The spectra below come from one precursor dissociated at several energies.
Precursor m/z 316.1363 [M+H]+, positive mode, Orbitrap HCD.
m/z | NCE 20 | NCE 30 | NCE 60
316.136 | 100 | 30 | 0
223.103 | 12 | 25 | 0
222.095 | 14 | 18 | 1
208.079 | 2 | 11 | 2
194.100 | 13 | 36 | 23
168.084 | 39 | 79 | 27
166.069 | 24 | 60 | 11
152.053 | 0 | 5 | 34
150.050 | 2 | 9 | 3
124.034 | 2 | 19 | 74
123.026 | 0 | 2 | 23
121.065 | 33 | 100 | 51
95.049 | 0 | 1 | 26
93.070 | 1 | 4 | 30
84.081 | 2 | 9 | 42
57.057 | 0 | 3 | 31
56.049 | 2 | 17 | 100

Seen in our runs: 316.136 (C18H22NO2S+) tops the low-energy scan, 56.049 (C3H6N+) tops the high-energy scan.
- What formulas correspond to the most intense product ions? 223.103 C12H17NOS+; 222.095 C12H16NOS+; 208.079 C11H14NOS+; 194.100 C11H16NS+; 168.084 C9H14NS+; 166.069 C9H12NS+; 152.053 C8H10NS+; 124.034 C7H8S+
- Neutral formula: C18H21NO2S
- Structure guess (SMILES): CC(Oc1ccccc1)C(=O)N1CCC(c2ccsc2)CC1
